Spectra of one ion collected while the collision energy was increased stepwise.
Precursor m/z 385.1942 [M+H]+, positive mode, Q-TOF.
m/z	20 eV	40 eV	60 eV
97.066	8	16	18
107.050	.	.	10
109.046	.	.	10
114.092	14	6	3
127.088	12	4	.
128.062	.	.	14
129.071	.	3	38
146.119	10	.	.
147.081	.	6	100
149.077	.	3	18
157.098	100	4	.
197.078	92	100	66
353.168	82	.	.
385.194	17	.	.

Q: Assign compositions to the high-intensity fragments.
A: 353.168 C18H23F2N2O3+; 197.078 C11H11F2O+; 157.098 C7H13N2O2+; 146.119 C7H16NO2+; 128.062 C10H8+; 127.088 C6H11N2O+; 114.092 C6H12NO+; 107.050 C7H7O+
Q: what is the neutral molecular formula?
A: C19H26F2N2O4
Q: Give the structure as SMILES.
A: COC1(CNC(=O)NC2CCCc3cc(OC(F)F)ccc32)CCOCC1
